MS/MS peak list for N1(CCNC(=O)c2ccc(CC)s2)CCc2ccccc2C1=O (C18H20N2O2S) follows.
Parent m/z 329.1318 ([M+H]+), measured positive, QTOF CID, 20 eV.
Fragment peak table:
{"ions": {"139.0217": [695, "C7H7OS+"], "173.1078": [481, "C11H13N2+"], "174.0917": [999, "C11H12NO+"], "182.0638": [199, "C9H12NOS+"], "217.0979": [846, "C12H13N2O2+"], "311.1226": [22, "C18H19N2OS+"], "329.1326": [303, "C18H21N2O2S+"]}}
Ion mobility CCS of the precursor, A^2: 180.6
